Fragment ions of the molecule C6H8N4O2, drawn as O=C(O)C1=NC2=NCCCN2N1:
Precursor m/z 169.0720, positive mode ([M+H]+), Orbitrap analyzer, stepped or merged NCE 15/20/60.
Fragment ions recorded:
40.0180 3
41.0384 2
55.0288 11
68.0491 4
123.0299 3
141.0406 12
151.0614 4
169.0720 100
